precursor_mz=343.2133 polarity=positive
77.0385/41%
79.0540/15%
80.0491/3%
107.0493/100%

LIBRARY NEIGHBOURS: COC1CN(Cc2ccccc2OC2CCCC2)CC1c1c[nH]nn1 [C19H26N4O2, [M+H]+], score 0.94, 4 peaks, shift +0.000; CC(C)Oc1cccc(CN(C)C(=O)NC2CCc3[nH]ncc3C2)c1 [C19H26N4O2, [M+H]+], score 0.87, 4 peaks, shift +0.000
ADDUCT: [M+H]+
FORMULA: C19H26N4O2
FRAGMENTS: 107.0493 C7H7O+, 80.0491 C5H6N+, 79.0540 C6H7+, 77.0385 C6H5+
SMILES: COC1CN(Cc2cccc(OC3CCCC3)c2)CC1c1c[nH]nn1
INSTRUMENT: Bruker timsTOF Pro 2
COLLISION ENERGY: 60 eV
CCS: 190.3
